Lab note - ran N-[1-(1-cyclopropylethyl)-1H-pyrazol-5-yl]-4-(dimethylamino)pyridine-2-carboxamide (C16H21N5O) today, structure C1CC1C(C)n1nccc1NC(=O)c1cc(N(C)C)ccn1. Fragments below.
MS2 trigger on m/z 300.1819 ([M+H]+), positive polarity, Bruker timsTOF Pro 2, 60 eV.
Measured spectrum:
67.055 4
68.050 3
77.039 8
78.034 5
79.042 52
80.037 6
80.050 20
81.058 19
92.050 19
93.045 5
93.058 26
94.066 32
95.061 20
104.050 7
105.045 15
106.053 79
119.061 7
120.068 4
121.076 100
139.087 4
